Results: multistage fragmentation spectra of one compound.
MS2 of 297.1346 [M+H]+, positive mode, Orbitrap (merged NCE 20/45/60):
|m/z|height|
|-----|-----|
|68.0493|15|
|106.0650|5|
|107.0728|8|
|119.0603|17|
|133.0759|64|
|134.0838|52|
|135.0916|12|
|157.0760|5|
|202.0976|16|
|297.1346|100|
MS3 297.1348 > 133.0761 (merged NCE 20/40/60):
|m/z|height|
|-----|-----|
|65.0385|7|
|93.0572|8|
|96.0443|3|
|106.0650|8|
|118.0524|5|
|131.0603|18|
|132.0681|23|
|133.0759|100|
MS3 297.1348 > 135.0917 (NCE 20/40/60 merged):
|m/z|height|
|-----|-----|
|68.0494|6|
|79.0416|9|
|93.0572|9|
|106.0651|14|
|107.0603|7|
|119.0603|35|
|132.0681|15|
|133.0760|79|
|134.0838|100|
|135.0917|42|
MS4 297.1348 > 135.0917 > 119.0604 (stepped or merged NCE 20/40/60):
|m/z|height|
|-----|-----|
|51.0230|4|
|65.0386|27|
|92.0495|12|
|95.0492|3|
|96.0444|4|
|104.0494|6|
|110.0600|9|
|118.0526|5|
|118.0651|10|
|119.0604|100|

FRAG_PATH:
C16H17N4O2+ -(C8H8N2O2)-> C8H9N2+
C16H17N4O2+ -(C8H6N2O2)-> C8H11N2+ -(CH4)-> C7H7N2+
formula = C16H16N4O2
smiles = O=C(c1cc(=O)[nH]c(C2CC2)n1)N1CCCc2ncccc21
